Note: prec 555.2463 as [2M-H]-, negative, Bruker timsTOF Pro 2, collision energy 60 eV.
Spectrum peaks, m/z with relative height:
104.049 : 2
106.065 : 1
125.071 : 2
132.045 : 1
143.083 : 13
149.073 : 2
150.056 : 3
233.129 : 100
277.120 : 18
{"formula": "C14H18N2O4", "rdbe": "7", "smiles": "O=C(NCc1ccc(C(=O)O)cc1)NC1CCCOC1"}
